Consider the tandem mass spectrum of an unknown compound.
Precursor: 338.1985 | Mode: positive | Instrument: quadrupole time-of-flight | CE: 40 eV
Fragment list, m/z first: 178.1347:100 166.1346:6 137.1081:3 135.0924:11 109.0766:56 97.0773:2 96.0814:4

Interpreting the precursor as [M+H]+ gives M = 338.1985 - 1.0073, i.e. 337.1912 Da.
Taking C19H23N5O from the 22 candidates at 10 ppm (+2.9 ppm error, RDBE 11).
Major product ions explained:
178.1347 C10H16N3+, loss of C9H8N2O
166.1346 C9H16N3+, loss of C10H8N2O
135.0924 C8H11N2+, loss of C11H13N3O
109.0766 C6H9N2+, loss of C13H15N3O
96.0814 C6H10N+, loss of C13H14N4O
It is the C19H23N5O compound drawn as c1cn(C)c(C2CCCN(CCc3nc(-c4ccccc4)no3)C2)n1.
